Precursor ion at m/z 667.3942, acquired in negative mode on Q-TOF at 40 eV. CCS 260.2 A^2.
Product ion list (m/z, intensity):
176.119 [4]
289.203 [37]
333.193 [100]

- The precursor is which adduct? [2M-H]-
- Composition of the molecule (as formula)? C17H26N4O3
- Any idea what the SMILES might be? OC(=O)C(CC(C)C)NC(=O)c1ccnc(N2CCN(C)CC2)c1
